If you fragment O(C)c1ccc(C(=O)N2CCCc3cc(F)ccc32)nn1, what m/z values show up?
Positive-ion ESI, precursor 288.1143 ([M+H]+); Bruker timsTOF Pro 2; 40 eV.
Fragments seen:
109.040 100
137.035 42
81.046 32
82.030 17
150.072 10
151.080 9
83.025 9
81.034 6
Collision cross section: 162.9
